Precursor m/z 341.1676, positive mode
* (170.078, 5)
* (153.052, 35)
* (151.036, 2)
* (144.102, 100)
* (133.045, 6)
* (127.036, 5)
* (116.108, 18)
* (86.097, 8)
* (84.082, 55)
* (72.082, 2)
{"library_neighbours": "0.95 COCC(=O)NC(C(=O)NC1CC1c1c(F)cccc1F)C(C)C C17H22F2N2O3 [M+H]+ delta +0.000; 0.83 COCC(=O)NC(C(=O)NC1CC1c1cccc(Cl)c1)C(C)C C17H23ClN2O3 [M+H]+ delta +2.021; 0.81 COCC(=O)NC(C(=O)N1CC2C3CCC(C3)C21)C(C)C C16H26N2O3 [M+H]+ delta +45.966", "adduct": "[M+H]+", "candidate_formulas": "C17H22F2N2O3 (+1.4 ppm), C11H25ClN6O4 (-6.6 ppm), C15H21F5N2O (+8.6 ppm); 44 CHNOPSFCl formulas within 10 ppm", "formula": "C17H22F2N2O3", "diagnostic_ions": "72.082 = valine immonium", "rdbe": "7", "groups": "amide, methoxy, benzene ring, aryl fluoride", "smiles": "COCC(=O)NC(C(=O)NC1CC1c1ccc(F)cc1F)C(C)C", "instrument": "Bruker timsTOF Pro 2", "collision_energy": "40 eV", "ccs": "183.0"}
